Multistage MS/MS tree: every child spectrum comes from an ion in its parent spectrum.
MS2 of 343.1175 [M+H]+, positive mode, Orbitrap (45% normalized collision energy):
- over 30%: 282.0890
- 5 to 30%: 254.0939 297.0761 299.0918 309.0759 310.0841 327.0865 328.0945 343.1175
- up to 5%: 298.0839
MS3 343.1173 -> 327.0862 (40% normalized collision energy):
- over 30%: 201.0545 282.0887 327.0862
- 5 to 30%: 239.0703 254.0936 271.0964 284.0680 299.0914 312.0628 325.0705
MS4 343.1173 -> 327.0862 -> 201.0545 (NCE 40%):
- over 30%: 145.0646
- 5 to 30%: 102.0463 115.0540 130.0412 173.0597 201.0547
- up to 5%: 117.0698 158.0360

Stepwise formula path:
C19H19O6+ -(CH4)-> C18H15O6+ -(C6H6O3)-> C12H9O3+
1. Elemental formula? C19H18O6
2. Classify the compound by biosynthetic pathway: Shikimates and Phenylpropanoids / Flavonoids / Flavonols
3. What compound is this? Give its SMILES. COc1ccc(-c2oc3cc(OC)cc(OC)c3c(=O)c2OC)cc1
4. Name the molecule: Tetramethylkaempferol
5. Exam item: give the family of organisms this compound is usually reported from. Zingiberaceae
